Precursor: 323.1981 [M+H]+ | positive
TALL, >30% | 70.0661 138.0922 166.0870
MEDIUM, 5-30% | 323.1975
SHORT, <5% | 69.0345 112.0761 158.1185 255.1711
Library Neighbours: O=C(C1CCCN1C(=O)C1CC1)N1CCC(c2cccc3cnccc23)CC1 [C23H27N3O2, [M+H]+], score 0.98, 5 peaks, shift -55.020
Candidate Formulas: C17H26N2O4 (+4.9 ppm), C22H26O2 (-7.6 ppm), C14H28ClFN4O (-8.5 ppm), C15H26N6S (-9.8 ppm); 24 CHNOPSFCl formulas within 10 ppm
Formula: C17H26N2O4
Smiles: CCOC(=O)C1CCC(NC(=O)C2CCCN2C(=O)C2CC2)C1
Name: ethyl (1R,3S)-3-(1-cyclopropanecarbonylpyrrolidine-2-amido)cyclopentane-1-carboxylate
Instrument: Bruker timsTOF Pro 2
Collision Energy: 20/40/60 eV combined
